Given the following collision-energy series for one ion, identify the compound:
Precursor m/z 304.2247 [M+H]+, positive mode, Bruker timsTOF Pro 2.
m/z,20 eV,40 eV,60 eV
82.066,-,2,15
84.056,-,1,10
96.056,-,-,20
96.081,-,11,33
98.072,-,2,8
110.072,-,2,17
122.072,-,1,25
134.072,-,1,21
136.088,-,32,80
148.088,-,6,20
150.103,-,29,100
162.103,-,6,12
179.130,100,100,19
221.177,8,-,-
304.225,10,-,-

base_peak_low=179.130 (C9H15N4+); base_peak_high=150.103 (C8H12N3+)
1. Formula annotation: C15H25N7
2. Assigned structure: C1CCN(Cc2ncnn2CC(C)C)C(c2n[nH]c(C)n2)C1
